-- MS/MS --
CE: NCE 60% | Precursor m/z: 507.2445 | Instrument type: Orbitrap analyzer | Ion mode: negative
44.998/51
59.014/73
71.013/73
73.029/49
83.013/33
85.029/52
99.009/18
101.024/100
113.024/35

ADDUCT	[M+HCOO]-
FORMULA	C22H38O10
SMILES	CC1(C)C2CCC(COC3OC(COC4OC(C)C(O)C(O)C4O)C(O)C(O)C3O)C1C2
